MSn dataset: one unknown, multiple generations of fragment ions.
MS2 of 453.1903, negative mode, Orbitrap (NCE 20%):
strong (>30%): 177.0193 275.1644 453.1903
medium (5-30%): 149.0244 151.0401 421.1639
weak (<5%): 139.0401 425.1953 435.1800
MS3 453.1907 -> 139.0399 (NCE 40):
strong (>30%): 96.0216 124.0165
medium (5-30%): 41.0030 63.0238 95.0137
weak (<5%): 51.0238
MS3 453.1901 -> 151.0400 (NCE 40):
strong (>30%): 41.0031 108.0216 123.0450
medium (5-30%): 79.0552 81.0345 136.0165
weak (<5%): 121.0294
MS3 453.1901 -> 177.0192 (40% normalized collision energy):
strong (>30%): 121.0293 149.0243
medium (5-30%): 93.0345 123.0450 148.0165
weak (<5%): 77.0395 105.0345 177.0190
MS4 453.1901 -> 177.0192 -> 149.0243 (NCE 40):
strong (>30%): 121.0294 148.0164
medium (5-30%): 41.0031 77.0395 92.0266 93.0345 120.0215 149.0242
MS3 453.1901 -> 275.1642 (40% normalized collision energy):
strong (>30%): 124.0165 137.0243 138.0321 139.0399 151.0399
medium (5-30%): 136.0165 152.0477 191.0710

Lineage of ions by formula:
C26H29O7- -(C19H22O4)-> C7H7O3-
C26H29O7- -(C18H22O4)-> C8H7O3-
C26H29O7- -(C17H24O3)-> C9H5O4- -(CO)-> C8H5O3-
C26H29O7- -(C9H6O4)-> C17H23O3-
{"adduct": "[M-H]-", "formula": "C26H30O7", "class": "Flavans", "name": "Kushenol I", "smiles": "C=C(C)C(CC=C(C)C)Cc1c(O)cc(OC)c2c1OC(c1ccc(O)cc1O)C(O)C2=O"}
